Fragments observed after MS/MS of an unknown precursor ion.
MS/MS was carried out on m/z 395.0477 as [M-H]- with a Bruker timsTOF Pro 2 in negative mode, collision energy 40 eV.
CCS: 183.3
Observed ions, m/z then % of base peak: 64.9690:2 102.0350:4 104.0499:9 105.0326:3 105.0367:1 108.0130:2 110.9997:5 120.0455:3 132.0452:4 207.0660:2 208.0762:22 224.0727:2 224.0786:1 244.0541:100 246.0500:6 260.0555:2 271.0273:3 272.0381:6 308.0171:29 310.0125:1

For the [M-H]- case the neutral comes to 395.0477 + 1.0073 = 396.0550 Da.
Of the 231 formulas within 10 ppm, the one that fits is C17H17ClN2O5S (+0.8 ppm, RDBE 10).
Fragments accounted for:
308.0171 C14H11ClNO3S-, loss of C3H5NO2
272.0381 C14H10NO3S-, loss of C3H6ClNO2
244.0541 C14H11ClNO-, loss of C3H5NO4S
208.0762 C14H10NO-, loss of C3H6ClNO4S
110.9997 C6H4Cl-, loss of C11H12N2O5S
104.0499 C7H6N-, loss of C10H10ClNO5S
102.0350 C7H4N-, loss of C10H12ClNO5S
Annotated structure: 4-({[2-chloro-5-(dimethylsulfamoyl)phenyl]formamido}methyl)benzoic acid (C17H17ClN2O5S), CN(C)S(=O)(=O)c1ccc(Cl)c(C(=O)NCc2ccc(C(=O)O)cc2)c1
